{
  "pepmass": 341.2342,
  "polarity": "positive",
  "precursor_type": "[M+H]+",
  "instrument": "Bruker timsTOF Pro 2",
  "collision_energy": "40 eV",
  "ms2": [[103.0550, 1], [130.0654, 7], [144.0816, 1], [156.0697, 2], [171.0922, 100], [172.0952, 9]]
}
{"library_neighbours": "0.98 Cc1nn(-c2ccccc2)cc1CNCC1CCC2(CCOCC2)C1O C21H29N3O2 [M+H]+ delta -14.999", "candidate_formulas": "C20H28N4O (+1.8 ppm), C10H26F2N10O (+3.0 ppm), C12H32N6O3S (+3.7 ppm), C14H33ClN4O3 (+8.2 ppm), C20H33FOS (+9.7 ppm); 21 CHNOPSFCl formulas within 10 ppm", "formula": "C20H28N4O", "fragments": "171.0922 C11H11N2+", "groups": "secondary amine; tertiary amine; benzene ring; piperidine; pyrazole", "smiles": "C1CC(NCc2cn(-c3ccccc3)nc2C)CCN1C1CCOC1", "name": "N-[(3-methyl-1-phenyl-1H-pyrazol-4-yl)methyl]-1-(oxolan-3-yl)piperidin-4-amine"}
